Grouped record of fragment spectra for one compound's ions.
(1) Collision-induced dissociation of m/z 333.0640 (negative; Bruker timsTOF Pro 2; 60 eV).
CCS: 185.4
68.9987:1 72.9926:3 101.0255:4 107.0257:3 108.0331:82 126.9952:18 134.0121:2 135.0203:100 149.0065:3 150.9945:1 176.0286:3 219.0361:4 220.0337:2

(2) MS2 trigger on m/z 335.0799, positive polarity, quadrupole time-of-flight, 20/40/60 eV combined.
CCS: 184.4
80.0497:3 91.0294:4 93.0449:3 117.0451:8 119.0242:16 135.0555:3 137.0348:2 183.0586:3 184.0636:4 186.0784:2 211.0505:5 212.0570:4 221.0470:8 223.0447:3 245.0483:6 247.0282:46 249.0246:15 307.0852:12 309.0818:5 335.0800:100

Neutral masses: 334.0713 from 333.0640 as [M-H]-; 334.0726 from 335.0799 as [M+H]+.
{"formula": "C16H15ClN2O4", "fragments": "from the [M+H]+ precursor, 307.0852 C15H16ClN2O3+; 247.0282 C12H8ClN2O2+; 221.0470 C11H10ClN2O+; 119.0242 C6H3N2O+; 117.0451 C7H5N2+", "smiles": "O=C(Nc1ccc(Oc2ccc(Cl)cc2)nc1)C1COCCO1", "name": "N-[6-(4-chlorophenoxy)pyridin-3-yl]-1,4-dioxane-2-carboxamide"}
